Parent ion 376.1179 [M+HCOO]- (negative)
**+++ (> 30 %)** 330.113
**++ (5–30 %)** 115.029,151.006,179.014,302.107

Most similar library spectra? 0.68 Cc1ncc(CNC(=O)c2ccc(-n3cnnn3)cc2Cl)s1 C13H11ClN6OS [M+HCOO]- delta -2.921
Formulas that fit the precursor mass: C16H18ClN5O (-0.9 ppm), C13H18F5NO3 (-3.0 ppm), C10H20ClF2N5O3 (-7.8 ppm); 57 CHNOPSFCl formulas within 10 ppm
Provide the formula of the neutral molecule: C16H18ClN5O
SMILES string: O=C(NC12CCC(CC1)CC2)c1ccc(-n2cnnn2)cc1Cl
Exam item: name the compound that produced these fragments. N-{bicyclo[2.2.2]octan-1-yl}-2-chloro-4-(1H-1,2,3,4-tetrazol-1-yl)benzamide
MS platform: Bruker timsTOF Pro 2
CE: 20/40/60 eV combined
Collision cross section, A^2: 186.5
